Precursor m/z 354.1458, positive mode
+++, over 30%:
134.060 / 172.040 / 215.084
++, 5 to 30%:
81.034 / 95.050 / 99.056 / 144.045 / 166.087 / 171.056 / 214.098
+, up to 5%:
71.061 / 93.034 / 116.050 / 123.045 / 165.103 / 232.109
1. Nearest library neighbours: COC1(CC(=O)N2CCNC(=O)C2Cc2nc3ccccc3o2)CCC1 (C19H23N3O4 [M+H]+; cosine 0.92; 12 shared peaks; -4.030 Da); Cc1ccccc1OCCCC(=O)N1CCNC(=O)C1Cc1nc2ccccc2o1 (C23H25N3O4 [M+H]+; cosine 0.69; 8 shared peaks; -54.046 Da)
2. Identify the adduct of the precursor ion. [M+H]+
3. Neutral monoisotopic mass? 353.1376
4. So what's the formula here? C19H19N3O4
5. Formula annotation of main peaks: 214.098 C12H12N3O+; 172.040 C10H6NO2+; 144.045 C9H6NO+; 134.060 C8H8NO+; 99.056 C4H7N2O+
6. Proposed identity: 3-[(1,3-benzoxazol-2-yl)methyl]-4-[3-(furan-3-yl)propanoyl]piperazin-2-one
7. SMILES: O=C1NCCN(C(=O)CCc2ccoc2)C1Cc1nc2ccccc2o1
8. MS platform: Bruker timsTOF Pro 2
9. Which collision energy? 40 eV
10. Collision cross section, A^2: 180.4
